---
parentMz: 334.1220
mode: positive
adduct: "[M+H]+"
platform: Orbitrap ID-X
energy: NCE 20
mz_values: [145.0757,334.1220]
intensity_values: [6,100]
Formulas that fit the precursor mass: C16H19N3O3S (0.0 ppm), C11H22F2NO6P (-1.7 ppm), C13H23ClF3NOS (+1.9 ppm), C13H17F2N3O5 (+3.3 ppm); 35 CHNOPSFCl formulas within 5 ppm
Which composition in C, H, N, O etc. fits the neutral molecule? C16H19N3O3S
MS2 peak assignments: 145.0757 C9H9N2+
What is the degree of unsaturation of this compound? 9
Groups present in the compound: amide; sulfone; pyridine; pyrrolidine; imidazole
Top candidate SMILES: N1(C(=O)Cc2cn3cccc(C)c3n2)CC2CS(=O)(=O)CC2C1
